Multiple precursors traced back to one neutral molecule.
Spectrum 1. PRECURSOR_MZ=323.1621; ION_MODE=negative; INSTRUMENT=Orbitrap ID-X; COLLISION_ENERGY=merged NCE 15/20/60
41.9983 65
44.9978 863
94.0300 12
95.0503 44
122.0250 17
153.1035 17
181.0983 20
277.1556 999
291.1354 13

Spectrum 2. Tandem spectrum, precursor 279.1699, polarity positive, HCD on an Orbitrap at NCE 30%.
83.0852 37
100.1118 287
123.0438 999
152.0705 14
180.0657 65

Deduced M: 278.1639 from 323.1621 as [M+HCOO]-; 278.1626 from 279.1699 as [M+H]+.
1. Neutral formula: C15H22N2O3
2. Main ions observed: from the [M+H]+ precursor, 180.0657 C9H10NO3+; 123.0438 C7H7O2+; 100.1118 C6H14N+; 83.0852 C6H11+
3. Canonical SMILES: Cc1coc(C)c1C(=O)NCC(=O)NC1CCCCC1
